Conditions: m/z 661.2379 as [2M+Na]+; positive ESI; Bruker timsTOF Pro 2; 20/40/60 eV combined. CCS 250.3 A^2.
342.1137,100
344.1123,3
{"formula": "C17H21NO3S", "precursor_ion": "C34H42N2NaO6S2+", "fragments": "342.1137 C17H21NNaO3S+"}
